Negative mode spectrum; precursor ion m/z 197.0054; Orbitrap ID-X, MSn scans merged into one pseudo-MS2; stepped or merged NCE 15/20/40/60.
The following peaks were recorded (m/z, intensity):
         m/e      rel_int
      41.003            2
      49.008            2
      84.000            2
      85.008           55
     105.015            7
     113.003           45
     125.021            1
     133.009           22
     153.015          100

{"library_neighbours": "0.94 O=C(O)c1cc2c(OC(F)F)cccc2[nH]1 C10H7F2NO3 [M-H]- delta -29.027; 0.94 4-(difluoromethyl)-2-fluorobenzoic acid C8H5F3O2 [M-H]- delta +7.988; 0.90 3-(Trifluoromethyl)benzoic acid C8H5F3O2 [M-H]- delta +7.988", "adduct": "[M-H]-", "neutral_mass": "198.0129", "formula": "C9H4F2O3", "neutral_losses": "CO2 (carbon dioxide) to 153.015", "smiles": "O=C(O)c1coc2cc(F)cc(F)c12"}
